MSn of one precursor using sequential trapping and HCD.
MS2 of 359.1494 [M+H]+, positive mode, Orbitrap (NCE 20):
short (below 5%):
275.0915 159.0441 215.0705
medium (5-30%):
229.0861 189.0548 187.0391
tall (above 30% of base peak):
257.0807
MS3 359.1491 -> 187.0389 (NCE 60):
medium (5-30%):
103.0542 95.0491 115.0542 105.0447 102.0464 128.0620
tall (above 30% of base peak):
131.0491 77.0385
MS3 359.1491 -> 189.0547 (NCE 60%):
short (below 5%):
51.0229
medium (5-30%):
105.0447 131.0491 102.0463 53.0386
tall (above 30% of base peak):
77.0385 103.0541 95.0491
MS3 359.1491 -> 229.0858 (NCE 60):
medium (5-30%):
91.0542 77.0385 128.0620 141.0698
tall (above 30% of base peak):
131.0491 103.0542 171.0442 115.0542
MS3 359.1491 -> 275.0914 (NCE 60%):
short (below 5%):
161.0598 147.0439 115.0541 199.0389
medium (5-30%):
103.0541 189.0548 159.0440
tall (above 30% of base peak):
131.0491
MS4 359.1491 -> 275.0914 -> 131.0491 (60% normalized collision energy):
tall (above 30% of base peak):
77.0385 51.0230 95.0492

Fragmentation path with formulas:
C20H23O6+ -(C9H16O3)-> C11H7O3+
C20H23O6+ -(C9H14O3)-> C11H9O3+
C20H23O6+ -(C6H10O3)-> C14H13O3+
C20H23O6+ -(C5H8O)-> C15H15O5+ -(C6H8O4)-> C9H7O+
- Provide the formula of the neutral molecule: C20H22O6
- Which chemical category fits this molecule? Phenylpropanoids and polyketides > Coumarins and derivatives
- Canonical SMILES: C=C1COC(c2c(OC)ccc3ccc(=O)oc23)C1OC(=O)CC(C)C
